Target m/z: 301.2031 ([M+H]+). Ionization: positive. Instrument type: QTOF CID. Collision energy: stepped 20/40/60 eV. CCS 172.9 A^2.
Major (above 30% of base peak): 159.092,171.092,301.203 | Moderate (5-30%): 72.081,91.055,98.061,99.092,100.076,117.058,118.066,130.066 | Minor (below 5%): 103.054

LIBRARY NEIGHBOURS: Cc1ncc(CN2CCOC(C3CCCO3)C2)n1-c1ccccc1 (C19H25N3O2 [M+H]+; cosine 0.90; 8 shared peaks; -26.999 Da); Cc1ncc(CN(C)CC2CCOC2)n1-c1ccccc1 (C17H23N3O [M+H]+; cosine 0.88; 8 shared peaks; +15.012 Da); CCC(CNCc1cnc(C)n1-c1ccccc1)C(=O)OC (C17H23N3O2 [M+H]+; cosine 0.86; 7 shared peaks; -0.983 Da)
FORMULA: C17H24N4O
FRAGMENTS: 171.092 C11H11N2+, 159.092 C10H11N2+, 100.076 C5H10NO+, 99.092 C5H11N2+, 98.061 C5H8NO+, 72.081 C4H10N+
SMILES: Cc1ncc(CN2CC(O)C(N(C)C)C2)n1-c1ccccc1
